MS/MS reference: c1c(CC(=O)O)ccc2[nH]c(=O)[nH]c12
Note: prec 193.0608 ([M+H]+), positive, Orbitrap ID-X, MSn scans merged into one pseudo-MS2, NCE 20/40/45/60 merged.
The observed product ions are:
51.0229 6
65.0384 20
92.0493 17
95.0490 9
119.0602 6 C7H7N2+
147.0551 100 C8H7N2O+
148.0630 32 C8H8N2O+
193.0608 79 C9H9N2O3+
